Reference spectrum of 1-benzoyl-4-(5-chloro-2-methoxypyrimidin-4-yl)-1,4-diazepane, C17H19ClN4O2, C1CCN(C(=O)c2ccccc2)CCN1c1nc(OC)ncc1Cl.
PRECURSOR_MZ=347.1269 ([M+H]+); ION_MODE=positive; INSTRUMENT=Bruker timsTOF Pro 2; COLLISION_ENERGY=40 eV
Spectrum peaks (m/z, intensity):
strong (>30%): 105.034 [C7H5O+]
medium (5-30%): 77.039 [C6H5+] 188.108 [C12H14NO+]
weak (<5%): 186.045 [C7H9ClN3O+] 200.059 [C8H11ClN3O+] 172.028 [C6H7ClN3O+]
Ion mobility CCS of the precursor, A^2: 171.7
